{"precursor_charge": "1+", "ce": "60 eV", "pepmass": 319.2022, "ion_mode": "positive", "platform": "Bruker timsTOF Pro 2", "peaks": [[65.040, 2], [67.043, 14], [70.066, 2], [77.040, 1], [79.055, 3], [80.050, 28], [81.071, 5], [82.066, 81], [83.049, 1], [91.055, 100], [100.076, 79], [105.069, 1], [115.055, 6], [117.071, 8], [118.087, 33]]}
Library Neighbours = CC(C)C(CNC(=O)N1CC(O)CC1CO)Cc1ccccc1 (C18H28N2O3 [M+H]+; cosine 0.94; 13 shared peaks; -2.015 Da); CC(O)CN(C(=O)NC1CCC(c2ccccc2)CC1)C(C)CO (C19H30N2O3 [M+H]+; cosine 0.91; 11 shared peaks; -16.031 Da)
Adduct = [M+H]+
Candidate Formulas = C18H26N2O3 (+1.8 ppm), C17H31ClO3 (-3.9 ppm), C16H23FN6 (-6.0 ppm), C18H29ClF2 (+7.3 ppm); 17 CHNOPSFCl formulas within 10 ppm
Formula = C18H26N2O3
Fragments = 118.087 C5H12NO2+, 117.071 C9H9+, 115.055 C9H7+, 100.076 C5H10NO+, 91.055 C7H7+, 82.066 C5H8N+, 80.050 C5H6N+, 67.043 C4H5N+
Groups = alcohol; urea; benzene ring; pyrrolidine
Smiles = O=C(NC1CCCC(c2ccccc2)C1)N1CC(O)CC1CO
